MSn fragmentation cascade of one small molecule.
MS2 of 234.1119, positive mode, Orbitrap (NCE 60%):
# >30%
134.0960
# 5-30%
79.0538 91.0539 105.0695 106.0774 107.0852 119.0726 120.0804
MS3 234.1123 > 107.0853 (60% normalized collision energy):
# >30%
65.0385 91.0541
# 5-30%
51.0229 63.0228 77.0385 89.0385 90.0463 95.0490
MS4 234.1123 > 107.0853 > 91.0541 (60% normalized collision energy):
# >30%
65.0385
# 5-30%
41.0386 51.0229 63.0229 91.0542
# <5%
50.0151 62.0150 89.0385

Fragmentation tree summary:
C13H16NO3+ -(C5H5NO3)-> C8H11+ -(CH4)-> C7H7+
{"adduct": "[M+H]+", "formula": "C13H15NO3", "smiles": "C(=O)(O)C1CC(=O)N(c2ccc(C)c(C)c2)C1"}
